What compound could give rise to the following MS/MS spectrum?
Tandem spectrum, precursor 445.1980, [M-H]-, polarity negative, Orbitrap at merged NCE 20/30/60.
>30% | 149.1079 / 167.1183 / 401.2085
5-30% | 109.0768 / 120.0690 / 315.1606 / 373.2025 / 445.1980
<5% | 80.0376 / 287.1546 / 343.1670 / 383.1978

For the [M-H]- case the neutral comes to 445.1980 + 1.0073 = 446.2053 Da.
My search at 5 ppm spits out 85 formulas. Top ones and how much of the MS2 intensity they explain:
C16H30N8O5S -1.6 ppm, 100%
C18H33F3N2O5S -2.1 ppm, 98%
C24H26N6O3 -3.1 ppm, 100%
Candidate C24H26N6O3 preferred (-3.1 ppm, RDBE 15); candidates such as C16H30N8O5S achieve the same coverage only with more heteroatom kinds.
Subformula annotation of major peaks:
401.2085 C23H25N6O-, loss of carbon dioxide (CO2)
383.1978 C23H23N6-, loss of CH2O3
343.1670 C20H19N6-, loss of C4H6O3
167.1183 C9H15N2O-, loss of C15H10N4O2
149.1079 C9H13N2-, loss of C15H12N4O3
120.0690 C7H8N2-, loss of C17H17N4O3
109.0768 C6H9N2-, loss of C18H16N4O3
What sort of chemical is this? Benzenoids > Benzene and substituted derivatives > Biphenyls and derivatives
The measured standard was Olmesartan (C24H26N6O3), SMILES CCCc1nc(C(C)(C)O)c(C(=O)O)n1Cc1ccc(-c2ccccc2-c2nn[nH]n2)cc1.
